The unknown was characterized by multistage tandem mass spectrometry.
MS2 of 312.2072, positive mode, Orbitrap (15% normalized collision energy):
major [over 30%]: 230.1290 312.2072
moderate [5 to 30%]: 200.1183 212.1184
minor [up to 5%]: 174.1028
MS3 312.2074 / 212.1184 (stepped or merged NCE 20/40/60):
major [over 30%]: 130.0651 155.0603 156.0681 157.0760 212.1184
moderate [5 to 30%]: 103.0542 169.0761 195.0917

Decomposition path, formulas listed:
C19H26N3O+, minus C6H12O gives C13H14N3+
1. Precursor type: [M+H]+
2. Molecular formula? C19H25N3O
3. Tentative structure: c1ccc(-n2ccnc2)c(CNC2CCOC3(CCCC3)C2)c1
